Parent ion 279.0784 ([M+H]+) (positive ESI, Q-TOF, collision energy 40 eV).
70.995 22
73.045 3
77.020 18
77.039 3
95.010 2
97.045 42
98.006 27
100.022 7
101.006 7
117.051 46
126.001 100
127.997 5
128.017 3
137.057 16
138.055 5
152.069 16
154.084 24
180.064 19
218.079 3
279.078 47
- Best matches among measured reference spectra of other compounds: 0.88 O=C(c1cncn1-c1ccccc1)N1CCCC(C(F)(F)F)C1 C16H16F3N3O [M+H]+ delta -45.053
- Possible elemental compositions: C7H17Cl2FN4O2 (-0.5 ppm), C15H15ClO3 (+0.5 ppm), C11H13F3N2OS (+3.8 ppm), C16H10N2O3 (+7.1 ppm), C10H15FN2O4S (-9.1 ppm); 41 CHNOPSFCl formulas within 10 ppm
- Top-ranked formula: C11H13F3N2OS
- IHD? 5
- What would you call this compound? 1-(4-methyl-1,3-thiazole-5-carbonyl)-3-(trifluoromethyl)piperidine
- Write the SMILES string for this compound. FC(F)(F)C1CCCN(C(=O)c2scnc2C)C1
